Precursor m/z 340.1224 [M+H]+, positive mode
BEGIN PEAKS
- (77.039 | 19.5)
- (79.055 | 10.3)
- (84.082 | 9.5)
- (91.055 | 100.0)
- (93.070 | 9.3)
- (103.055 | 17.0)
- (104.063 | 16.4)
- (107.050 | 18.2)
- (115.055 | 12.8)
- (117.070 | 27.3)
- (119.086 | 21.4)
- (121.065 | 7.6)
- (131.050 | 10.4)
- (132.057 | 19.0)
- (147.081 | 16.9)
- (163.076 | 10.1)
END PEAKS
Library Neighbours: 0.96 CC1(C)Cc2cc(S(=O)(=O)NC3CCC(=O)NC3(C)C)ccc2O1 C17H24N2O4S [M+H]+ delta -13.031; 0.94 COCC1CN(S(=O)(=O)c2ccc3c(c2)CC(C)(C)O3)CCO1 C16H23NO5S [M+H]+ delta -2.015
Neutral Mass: 339.1140
Candidate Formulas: C7H21ClF2N7O2P (+0.1 ppm), C13H23Cl2F4N (+2.2 ppm), C16H21NO5S (+3.2 ppm), C14H15F6N3 (-5.6 ppm); 62 CHNOPSFCl formulas within 10 ppm
Formula: C16H21NO5S
Fragments: 147.081 C10H11O+, 132.057 C9H8O+, 119.086 C9H11+, 117.070 C9H9+, 107.050 C7H7O+, 103.055 C8H7+, 91.055 C7H7+, 77.039 C6H5+
Diagnostic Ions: 91.055 = benzyl/tropylium, 77.039 = phenyl
Rdbe: 7
Smiles: CN(C1CC(C(=O)O)C1)S(=O)(=O)c1ccc2c(c1)CC(C)(C)O2
Instrument: Bruker timsTOF Pro 2
Collision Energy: 60 eV
Ccs: 178.4
